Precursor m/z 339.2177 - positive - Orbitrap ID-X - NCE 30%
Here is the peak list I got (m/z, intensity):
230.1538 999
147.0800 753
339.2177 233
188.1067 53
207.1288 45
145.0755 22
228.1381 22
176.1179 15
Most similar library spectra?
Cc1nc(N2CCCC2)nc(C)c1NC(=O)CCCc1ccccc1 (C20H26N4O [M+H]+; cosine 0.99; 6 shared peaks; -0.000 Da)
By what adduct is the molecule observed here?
[M+H]+
Formulas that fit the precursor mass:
C20H34S2 (+0.7 ppm), C20H26N4O (-0.7 ppm), C12H30N6O3S (+1.2 ppm), C12H28ClFN8 (-1.6 ppm), C13H23FN10 (+3.9 ppm); 12 CHNOPSFCl formulas within 5 ppm
Which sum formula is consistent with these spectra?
C20H26N4O
Fragment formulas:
230.1538 C15H20NO+; 188.1067 C12H14NO+; 147.0800 C10H11O+
Groups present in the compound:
tertiary amine; benzene ring; piperidine; pyrimidine
What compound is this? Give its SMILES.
CN(c1ccncn1)C1CCN(CCc2ccc3c(c2)CCO3)CC1
